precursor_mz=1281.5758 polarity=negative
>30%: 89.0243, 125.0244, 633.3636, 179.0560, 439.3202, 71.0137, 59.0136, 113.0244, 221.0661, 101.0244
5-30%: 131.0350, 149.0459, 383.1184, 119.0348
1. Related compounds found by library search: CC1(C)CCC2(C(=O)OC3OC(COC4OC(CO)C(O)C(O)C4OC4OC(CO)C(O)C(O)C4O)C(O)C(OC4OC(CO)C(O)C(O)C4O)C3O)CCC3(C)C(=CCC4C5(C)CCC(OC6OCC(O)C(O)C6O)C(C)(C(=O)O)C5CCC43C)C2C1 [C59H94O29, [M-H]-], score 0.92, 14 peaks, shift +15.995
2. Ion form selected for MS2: [M-H]-
3. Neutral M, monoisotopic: 1282.5830
4. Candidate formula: C59H94O30
5. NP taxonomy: Terpenoids / Triterpenoids
6. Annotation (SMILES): OC1C(CO)OC(OC2C(O)C(COC3OC(COC4OC(CO)C(O)C(O)C4O)C(O)C(O)C3O)OC(OC(=O)C34CCC(C)(C)CC3C3=CCC5C6(C)CCC(OC7OCC(O)C(O)C7O)C(C)(C(=O)O)C6CCC5(C)C3(C)CC4O)C2O)C(O)C1O
7. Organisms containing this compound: Saponaria officinalis
8. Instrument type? Orbitrap ID-X
9. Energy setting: NCE 30
